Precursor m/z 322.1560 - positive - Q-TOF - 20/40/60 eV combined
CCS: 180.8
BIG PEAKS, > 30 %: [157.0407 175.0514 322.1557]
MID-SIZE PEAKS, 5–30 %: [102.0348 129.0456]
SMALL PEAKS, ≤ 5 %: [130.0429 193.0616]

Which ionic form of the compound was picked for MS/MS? [M+H]+. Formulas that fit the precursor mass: C19H19N3O2 (+3.1 ppm), C14H19F4N3O (+7.2 ppm), C10H22F3N3O5 (-7.6 ppm); 34 CHNOPSFCl formulas within 10 ppm. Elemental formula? C19H19N3O2. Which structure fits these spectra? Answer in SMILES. c1ccccc1C1CCN(C(=O)c2cccc3[nH]c(CO)nc23)C1. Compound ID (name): [4-(3-phenylpyrrolidine-1-carbonyl)-1H-1,3-benzodiazol-2-yl]methanol.
